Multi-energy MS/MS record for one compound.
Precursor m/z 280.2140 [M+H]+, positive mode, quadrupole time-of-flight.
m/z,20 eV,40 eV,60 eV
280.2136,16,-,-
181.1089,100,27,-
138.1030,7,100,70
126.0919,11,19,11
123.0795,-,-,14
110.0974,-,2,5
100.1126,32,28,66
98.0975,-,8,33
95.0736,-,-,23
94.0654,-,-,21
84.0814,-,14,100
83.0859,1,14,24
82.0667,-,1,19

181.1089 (C8H13N4O+) dominates at low energy and 84.0814 (C5H10N+) at high energy.
Q: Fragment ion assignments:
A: 181.1089 C8H13N4O+; 138.1030 C7H12N3+; 126.0919 C7H12NO+; 100.1126 C6H14N+; 98.0975 C6H12N+; 95.0736 C6H9N+; 94.0654 C6H8N+; 84.0814 C5H10N+
Q: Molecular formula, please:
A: C14H25N5O
Q: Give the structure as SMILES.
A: CC1CCCN(C(=O)NCc2n[nH]c(C(C)(C)C)n2)C1
